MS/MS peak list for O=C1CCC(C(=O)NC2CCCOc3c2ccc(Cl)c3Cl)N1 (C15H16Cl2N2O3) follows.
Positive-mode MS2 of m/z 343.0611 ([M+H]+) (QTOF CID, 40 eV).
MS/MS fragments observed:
84.044:13[C4H6NO+] 145.065:45[C10H9O+] 151.032:16[C9H8Cl+] 158.977:23[C7H5Cl2+] 174.973:12[C7H5Cl2O+] 179.027:30[C10H8ClO+] 180.034:100 215.003:39[C10H9Cl2O+]
